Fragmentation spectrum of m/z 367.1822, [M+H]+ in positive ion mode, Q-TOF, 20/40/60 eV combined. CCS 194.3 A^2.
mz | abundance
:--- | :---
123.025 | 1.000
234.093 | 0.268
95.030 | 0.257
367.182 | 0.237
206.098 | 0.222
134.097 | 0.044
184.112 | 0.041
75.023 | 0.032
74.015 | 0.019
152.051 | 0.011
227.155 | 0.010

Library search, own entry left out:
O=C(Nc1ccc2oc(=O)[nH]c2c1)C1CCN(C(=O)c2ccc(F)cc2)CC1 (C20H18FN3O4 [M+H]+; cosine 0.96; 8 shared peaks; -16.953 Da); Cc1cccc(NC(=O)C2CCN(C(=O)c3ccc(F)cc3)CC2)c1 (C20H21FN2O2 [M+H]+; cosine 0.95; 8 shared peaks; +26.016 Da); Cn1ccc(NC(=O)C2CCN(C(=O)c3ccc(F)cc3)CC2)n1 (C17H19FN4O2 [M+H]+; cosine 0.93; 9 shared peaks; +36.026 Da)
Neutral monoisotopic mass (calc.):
366.1744
Possible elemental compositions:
C22H23FN2O2 (+1.5 ppm), C12H24F2N8OS (-3.4 ppm), C11H25F3N4O6 (+6.3 ppm); 62 CHNOPSFCl formulas within 10 ppm
Neutral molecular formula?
C22H23FN2O2
Enter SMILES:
O=C(Nc1ccc2c(c1)CCC2)C1CCN(C(=O)c2ccc(F)cc2)CC1
